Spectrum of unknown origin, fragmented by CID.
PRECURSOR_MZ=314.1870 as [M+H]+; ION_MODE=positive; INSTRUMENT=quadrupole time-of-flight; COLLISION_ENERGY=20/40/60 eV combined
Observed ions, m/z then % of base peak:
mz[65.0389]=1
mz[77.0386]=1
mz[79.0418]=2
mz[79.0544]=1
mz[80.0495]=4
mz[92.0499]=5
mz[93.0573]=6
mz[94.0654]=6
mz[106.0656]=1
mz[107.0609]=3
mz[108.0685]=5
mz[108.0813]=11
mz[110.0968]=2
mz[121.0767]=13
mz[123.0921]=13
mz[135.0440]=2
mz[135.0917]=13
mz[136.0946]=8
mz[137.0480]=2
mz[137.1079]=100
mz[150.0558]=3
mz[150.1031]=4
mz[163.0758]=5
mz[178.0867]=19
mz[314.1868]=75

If [M+H]+ is correct, the neutral compound is 314.1870 - 1.0073 = 313.1797 Da.
Of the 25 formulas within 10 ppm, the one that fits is C18H23N3O2 (+2.2 ppm, RDBE 9).
Going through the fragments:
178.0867 C10H12NO2+, loss of C8H12N2
137.1079 C8H13N2+, loss of C10H11NO2
135.0917 C8H11N2+, loss of C10H13NO2
123.0921 C7H11N2+, loss of C11H13NO2
121.0767 C7H9N2+, loss of C11H15NO2
108.0813 C7H10N+, loss of C11H14N2O2
108.0685 C6H8N2+, loss of C12H16NO2
94.0654 C6H8N+, loss of C12H16N2O2
93.0573 C6H7N+, loss of C12H17N2O2
Annotation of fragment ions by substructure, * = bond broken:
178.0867 *NCc1cccc2c1OCCCO2
137.1079 *Cc1ccc(N(C)C)nc1
135.0917 *Cc1ccc(N(C)C)nc1
123.0921 *c1ccc(N(C)C)nc1
What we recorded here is 5-({[(3,4-dihydro-2H-1,5-benzodioxepin-6-yl)methyl]amino}methyl)-N,N-dimethylpyridin-2-amine, with formula C18H23N3O2 and SMILES CN(C)c1ccc(CNCc2cccc3c2OCCCO3)cn1.
